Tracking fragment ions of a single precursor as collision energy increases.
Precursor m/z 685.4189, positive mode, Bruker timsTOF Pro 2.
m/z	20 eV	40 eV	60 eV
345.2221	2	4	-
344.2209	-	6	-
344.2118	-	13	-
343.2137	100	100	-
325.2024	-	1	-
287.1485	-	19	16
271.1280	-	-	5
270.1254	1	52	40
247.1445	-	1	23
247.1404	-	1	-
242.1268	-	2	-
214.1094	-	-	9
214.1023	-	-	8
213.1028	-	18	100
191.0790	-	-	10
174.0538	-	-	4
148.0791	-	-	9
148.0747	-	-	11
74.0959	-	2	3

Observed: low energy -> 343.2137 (C19H27N4O2+) base peak; high energy -> 213.1028 (C13H13N2O+) base peak.
adduct: [2M+H]+
fragments: 343.2137 C19H27N4O2+, 287.1485 C15H19N4O2+, 270.1254 C15H16N3O2+, 247.1445 C14H19N2O2+, 213.1028 C13H13N2O+, 148.0747 C9H10NO+
formula: C19H26N4O2
smiles: Cc1cc(C)n(Cc2ccc(C(=O)NCC(=O)NC(C)(C)C)cc2)n1
name: N-tert-butyl-2-({4-[(3,5-dimethyl-1H-pyrazol-1-yl)methyl]phenyl}formamido)acetamide
